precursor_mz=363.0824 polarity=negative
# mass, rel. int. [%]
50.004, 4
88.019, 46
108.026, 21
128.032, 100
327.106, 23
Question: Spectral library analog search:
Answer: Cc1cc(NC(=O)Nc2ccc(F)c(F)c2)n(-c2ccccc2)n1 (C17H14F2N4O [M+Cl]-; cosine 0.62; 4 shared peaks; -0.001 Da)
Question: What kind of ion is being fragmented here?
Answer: [M+Cl]-
Question: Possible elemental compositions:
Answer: C17H22F2S2 (-0.3 ppm), C17H14F2N4O (-1.7 ppm), C9H16ClF3N8 (-2.6 ppm); 31 CHNOPSFCl formulas within 5 ppm
Question: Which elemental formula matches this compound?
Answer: C17H14F2N4O
Question: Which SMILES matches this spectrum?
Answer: Cn1ncc(NC(=O)Nc2ccc(F)cc2F)c1-c1ccccc1
Question: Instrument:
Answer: Orbitrap ID-X, MSn scans merged into one pseudo-MS2
Question: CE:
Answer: stepped or merged NCE 15/20/40/60
